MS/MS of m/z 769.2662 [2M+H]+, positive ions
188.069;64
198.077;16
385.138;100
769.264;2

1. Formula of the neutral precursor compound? C18H19F3N2O4
2. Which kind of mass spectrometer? Bruker timsTOF Pro 2
3. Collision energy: 20/40/60 eV combined
4. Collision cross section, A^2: 276.8
